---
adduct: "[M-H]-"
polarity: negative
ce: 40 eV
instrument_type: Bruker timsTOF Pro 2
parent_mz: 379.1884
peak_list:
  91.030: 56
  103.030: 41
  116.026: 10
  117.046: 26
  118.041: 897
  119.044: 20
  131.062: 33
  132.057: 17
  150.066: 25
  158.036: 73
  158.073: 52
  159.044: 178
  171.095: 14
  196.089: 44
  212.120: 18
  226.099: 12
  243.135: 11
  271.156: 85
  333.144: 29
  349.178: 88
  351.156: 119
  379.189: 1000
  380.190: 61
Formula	C20H24N6O2
Smiles	C1CN(C(=O)c2cn(C)cn2)CCC1C1OCCC1Nc1ccc(C#N)cn1
